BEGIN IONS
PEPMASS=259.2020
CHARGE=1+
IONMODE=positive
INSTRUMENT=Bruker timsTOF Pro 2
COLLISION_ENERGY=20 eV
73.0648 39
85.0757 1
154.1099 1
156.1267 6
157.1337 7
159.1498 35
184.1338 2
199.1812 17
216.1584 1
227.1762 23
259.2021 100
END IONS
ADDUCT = [M+H]+
CANDIDATE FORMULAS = C13H26N2O3 (+1.5 ppm), C11H23FN6 (-8.1 ppm)
FORMULA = C13H26N2O3
PRECURSOR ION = C13H27N2O3+
FRAGMENTS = 227.1762 C12H23N2O2+; 199.1812 C11H23N2O+; 159.1498 C8H19N2O+; 157.1337 C8H17N2O+; 156.1267 C8H16N2O+; 73.0648 C4H9O+
NEUTRAL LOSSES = CH4O (methanol) to 227.1762
SMILES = CCC(CO)N1CCN(C(=O)C(C)(C)OC)CC1
